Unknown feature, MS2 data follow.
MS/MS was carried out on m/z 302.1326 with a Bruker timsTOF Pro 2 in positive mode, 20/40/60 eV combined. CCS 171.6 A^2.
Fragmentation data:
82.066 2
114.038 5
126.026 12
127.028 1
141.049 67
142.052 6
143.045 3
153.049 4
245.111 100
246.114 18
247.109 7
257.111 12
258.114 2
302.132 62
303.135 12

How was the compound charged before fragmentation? [M+H]+. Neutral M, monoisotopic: 301.1249. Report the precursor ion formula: C16H20N3OS+. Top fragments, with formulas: 257.111 C15H17N2S+; 245.111 C14H17N2S+; 153.049 C7H9N2S+; 141.049 C6H9N2S+; 126.026 C5H6N2S+. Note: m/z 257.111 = C15H17N2S+. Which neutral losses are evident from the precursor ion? CH3NO (formamide (or NH3 + CO)) to 257.111. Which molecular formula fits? C16H19N3OS. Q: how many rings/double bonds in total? 9. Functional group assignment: amide; primary amine; benzene ring; thiazole. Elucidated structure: CN(C(=O)CN)c1nc2c(s1)CC(c1ccccc1)CC2. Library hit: 2-amino-N-methyl-N-(6-phenyl-4,5,6,7-tetrahydro-1,3-benzothiazol-2-yl)acetamide.
